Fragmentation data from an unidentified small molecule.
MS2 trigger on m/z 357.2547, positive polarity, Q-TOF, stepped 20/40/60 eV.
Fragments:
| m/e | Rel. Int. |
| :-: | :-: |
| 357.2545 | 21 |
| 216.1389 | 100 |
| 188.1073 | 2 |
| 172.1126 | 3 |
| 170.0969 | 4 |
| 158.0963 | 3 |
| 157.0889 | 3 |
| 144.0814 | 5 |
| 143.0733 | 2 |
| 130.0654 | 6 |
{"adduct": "[M+H]+", "neutral_mass": "356.2464", "precursor_ion": "C22H33N2O2+", "formula": "C22H32N2O2", "rdbe": "8", "groups": "amide, aniline nitrogen, benzene ring", "smiles": "CC1CCC(NC(=O)C(C)N2CC3(CCOCC3)c3ccccc32)CC1"}
